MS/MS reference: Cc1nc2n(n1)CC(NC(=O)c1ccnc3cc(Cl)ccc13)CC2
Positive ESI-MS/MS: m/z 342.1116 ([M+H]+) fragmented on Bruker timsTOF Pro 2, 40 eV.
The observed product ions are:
| m/z | rel. int. |
|---|---|
| 69.047 | 3 |
| 78.034 | 3 |
| 80.050 | 4 |
| 97.063 | 4 |
| 110.072 | 4 |
| 124.088 | 4 |
| 134.072 | 6 |
| 136.087 | 72 |
| 149.072 | 100 |
| 154.099 | 15 |
| 162.011 | 80 |
| 164.029 | 2 |
| 179.093 | 4 |
| 189.022 | 2 |
| 190.006 | 47 |
| 342.114 | 5 |
CCS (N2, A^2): 184.5
